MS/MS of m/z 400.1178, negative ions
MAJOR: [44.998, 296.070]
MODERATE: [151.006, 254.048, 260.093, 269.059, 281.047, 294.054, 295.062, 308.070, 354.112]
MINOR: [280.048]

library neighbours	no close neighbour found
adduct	[M+HCOO]-
candidate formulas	C18H18ClN5O (-1.1 ppm), C15H19ClFN5O2 (-4.3 ppm), C15H18FN3O6 (+4.6 ppm); 38 CHNOPSFCl formulas within 5 ppm
formula	C18H18ClN5O
neutral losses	CH2O2 (formic acid from the adduct) to 354.112
rdbe	12
class	Benzenoids > Benzene and substituted derivatives > Aniline and substituted anilines
smiles	OCCCNc1cc(-c2ccnc(Nc3cccc(Cl)c3)n2)ccn1
instrument	Orbitrap ID-X
collision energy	60% (normalized)
